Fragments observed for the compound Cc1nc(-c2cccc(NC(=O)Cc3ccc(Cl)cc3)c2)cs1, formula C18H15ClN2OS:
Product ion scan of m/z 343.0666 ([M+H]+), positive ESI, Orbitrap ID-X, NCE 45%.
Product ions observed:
191.0639 (100) "C10H11N2S+" | 125.0153 (29) "C7H6Cl+" | 343.0669 (27) "C18H16ClN2OS+" | 150.0373 (24) | 117.0574 (7) "C8H7N+" | 106.0651 (2) "C7H8N+"
